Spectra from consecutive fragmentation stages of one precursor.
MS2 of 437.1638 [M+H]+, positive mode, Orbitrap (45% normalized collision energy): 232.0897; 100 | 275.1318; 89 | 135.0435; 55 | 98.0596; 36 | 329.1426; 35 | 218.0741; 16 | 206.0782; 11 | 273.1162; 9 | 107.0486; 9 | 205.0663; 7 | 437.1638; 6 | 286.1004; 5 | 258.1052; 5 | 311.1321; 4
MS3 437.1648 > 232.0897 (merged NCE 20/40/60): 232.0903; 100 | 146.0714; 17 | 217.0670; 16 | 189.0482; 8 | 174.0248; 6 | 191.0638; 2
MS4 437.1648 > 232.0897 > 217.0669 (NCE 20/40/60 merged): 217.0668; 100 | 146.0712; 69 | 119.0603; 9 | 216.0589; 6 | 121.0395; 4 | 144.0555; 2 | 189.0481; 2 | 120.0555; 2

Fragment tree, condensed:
C23H25N4O3S+ -(C11H11NO3)-> C12H14N3S+ -(CH3)-> C11H11N3S+
What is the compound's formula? C23H24N4O3S. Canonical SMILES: CCc1csc(-c2ccc(N3CCN(C(=O)C4COc5ccccc5O4)CC3)nc2)n1. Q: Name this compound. 1-(2,3-DIHYDRO-1,4-BENZODIOXINE-2-CARBONYL)-4-[5-(4-ETHYL-1,3-THIAZOL-2-YL)PYRIDIN-2-YL]PIPERAZINE.
